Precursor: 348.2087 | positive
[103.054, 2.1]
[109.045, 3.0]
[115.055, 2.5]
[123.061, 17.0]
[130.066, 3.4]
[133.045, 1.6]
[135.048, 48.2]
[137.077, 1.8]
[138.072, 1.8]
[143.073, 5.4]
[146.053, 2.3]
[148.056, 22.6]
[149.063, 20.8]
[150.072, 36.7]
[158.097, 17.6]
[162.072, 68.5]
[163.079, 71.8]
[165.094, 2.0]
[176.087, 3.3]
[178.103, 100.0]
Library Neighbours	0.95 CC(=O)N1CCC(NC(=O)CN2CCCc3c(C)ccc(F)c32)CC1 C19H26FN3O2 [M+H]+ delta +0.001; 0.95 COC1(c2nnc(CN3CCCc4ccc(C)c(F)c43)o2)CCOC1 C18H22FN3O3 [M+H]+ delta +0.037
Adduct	[M+H]+
Neutral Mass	347.2009
Candidate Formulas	C20H30NO2P (0.0 ppm), C10H28F2N7O2P (+1.2 ppm), C19H26FN3O2 (+1.5 ppm), C13H28F3N3O4 (-5.1 ppm); 28 CHNOPSFCl formulas within 10 ppm
Formula	C19H26FN3O2
Fragments	178.103 C11H13FN+, 163.079 C10H10FN+, 162.072 C10H9FN+
Smiles	C1CCN(C(=O)CN2CCCc3c(C)ccc(F)c32)CC1NC(C)=O
Instrument	Bruker timsTOF Pro 2
Collision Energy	60 eV
Ccs	180.6
